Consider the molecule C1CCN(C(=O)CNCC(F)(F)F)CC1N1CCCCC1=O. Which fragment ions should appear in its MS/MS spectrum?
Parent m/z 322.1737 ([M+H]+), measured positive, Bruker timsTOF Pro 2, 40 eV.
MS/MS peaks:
strong (>30%): 84.0814 [C5H10N+] 112.0375 [C3H5F3N+] 183.1501 [C10H19N2O+]
medium (5-30%): 92.0311 [C3H4F2N+] 100.0763 [C5H10NO+] 322.1740 [C14H23F3N3O2+]
weak (<5%): 82.0655 [C5H8N+] 96.0813 [C6H10N+] 112.0762 [C6H10NO+] 165.1393 166.1235
CCS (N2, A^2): 167.1
